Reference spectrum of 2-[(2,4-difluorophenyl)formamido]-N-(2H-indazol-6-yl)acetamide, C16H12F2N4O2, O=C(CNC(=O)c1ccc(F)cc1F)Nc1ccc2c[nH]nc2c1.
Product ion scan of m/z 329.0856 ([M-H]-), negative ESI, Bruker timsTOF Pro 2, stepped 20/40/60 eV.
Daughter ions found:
m/z        intensité  attribution
329.086    0.706      C16H11F2N4O2-
309.080    0.450      C16H10FN4O2-
281.085    0.040      C15H10FN4O-
266.082    0.043
265.090    0.192      C15H10FN4-
215.058    1.000      C10H7N4O2-
196.022    0.258      C9H4F2NO2-
187.062    0.124      C9H7N4O-
176.015    0.045      C9H3FNO2-
172.051    0.051      C9H6N3O-
170.036    0.044      C9H4N3O-
158.036    0.300      C8H4N3O-
152.031    0.081      C8H4F2N-
150.036    0.202      C8H5FNO-
144.057    0.061      C8H6N3-
132.057    0.424      C7H6N3-
120.025    0.068      C7H3FN-
113.021    0.117      C6H3F2-
104.051    0.104
93.015     0.253      C6H2F-
